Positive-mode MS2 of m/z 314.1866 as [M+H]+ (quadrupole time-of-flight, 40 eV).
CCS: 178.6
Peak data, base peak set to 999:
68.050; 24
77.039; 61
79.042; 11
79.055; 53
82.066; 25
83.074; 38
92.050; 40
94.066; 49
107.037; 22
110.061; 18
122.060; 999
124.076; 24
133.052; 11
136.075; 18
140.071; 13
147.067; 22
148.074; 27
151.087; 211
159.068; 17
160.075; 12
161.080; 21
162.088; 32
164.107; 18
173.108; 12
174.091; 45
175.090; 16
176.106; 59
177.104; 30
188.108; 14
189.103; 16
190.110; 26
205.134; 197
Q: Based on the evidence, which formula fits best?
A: C18H23N3O2
Q: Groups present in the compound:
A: methoxy, tertiary amine, pyridine, piperidine
Q: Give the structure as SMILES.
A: COc1cccc(CN2CCC(Oc3ncccc3C)CC2)n1
